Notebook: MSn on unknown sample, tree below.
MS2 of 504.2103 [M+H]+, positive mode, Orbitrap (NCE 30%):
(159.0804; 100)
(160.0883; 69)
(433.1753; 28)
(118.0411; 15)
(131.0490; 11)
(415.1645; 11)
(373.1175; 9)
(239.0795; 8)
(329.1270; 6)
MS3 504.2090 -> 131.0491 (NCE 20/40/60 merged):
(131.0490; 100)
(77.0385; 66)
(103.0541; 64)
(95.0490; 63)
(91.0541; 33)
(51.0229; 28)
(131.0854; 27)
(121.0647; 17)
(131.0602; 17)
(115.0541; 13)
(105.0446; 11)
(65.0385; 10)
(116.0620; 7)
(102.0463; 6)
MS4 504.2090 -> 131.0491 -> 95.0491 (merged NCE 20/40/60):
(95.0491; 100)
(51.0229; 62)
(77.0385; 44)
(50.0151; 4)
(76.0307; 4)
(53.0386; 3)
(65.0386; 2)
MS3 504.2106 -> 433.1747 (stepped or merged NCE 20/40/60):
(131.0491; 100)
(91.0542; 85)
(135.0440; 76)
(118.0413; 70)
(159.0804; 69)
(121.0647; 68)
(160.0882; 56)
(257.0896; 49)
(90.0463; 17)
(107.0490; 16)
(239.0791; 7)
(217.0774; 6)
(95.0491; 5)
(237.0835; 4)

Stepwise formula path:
C26H29F3N3O4+ -(C17H22F3N3O3)-> C9H7O+ -(C3)-> C6H7O+
MolecularFormula:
C26H28F3N3O4
Molecule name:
glucagon receptor antagonists-4
Tentative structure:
c1c(C(F)(F)F)cnn1-c1c(C)cc(OC(CCC)c2ccc(C(=O)NCCC(=O)O)cc2)cc1C
